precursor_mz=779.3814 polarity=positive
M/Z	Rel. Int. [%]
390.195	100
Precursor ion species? [2M+H]+. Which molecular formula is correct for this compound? C19H24FN5O3. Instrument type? Bruker timsTOF Pro 2. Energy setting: 20 eV. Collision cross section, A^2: 265.8.
